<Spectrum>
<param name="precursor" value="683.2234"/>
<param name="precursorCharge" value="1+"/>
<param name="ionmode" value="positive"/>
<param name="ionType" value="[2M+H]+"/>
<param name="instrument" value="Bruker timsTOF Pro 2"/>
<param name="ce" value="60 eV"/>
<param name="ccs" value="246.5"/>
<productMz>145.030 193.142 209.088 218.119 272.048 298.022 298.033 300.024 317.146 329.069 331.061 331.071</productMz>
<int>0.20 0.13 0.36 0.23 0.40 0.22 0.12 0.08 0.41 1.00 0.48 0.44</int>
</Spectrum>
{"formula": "C17H13F2N5O", "precursor_ion": "C34H27F4N10O2+", "smiles": "O=C(c1ccc(-n2cnnn2)cc1)N1CCCc2cc(F)c(F)cc21"}
